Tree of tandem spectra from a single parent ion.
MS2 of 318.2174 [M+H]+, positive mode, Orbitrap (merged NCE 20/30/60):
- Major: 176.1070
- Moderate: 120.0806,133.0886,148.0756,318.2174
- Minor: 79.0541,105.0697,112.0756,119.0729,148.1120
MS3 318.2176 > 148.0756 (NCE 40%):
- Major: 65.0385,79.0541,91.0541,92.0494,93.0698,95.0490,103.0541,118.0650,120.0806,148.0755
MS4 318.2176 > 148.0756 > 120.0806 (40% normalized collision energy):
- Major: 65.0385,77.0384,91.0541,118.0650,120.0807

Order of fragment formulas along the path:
C18H28N3O2+ -(C9H18N2O)-> C9H10NO+ -(CO)-> C8H10N+
1. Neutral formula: C18H27N3O2
2. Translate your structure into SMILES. CCN(CC)c1ccc(C(=O)N2CCN3CCOCC3C2)cc1
3. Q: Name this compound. N,N-diethyl-4-{octahydropyrazino[2,1-c][1,4]oxazine-8-carbonyl}aniline
